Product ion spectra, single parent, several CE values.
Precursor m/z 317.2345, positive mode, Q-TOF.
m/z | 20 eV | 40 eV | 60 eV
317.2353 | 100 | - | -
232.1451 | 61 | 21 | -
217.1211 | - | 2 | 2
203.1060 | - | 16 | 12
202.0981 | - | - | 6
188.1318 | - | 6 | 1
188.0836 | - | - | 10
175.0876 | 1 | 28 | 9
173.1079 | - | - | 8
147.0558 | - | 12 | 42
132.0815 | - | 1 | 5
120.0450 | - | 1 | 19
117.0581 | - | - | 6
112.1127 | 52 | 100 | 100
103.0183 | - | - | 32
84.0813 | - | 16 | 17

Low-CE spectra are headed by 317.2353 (C18H29N4O+); high-CE spectra are headed by 112.1127 (C7H14N+).
Precursor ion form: [M+H]+
Top-ranked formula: C18H28N4O
Any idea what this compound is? 4-{4-[2-(piperidin-1-yl)ethyl]piperazin-1-yl}benzamide
Translate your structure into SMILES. NC(=O)c1ccc(N2CCN(CCN3CCCCC3)CC2)cc1
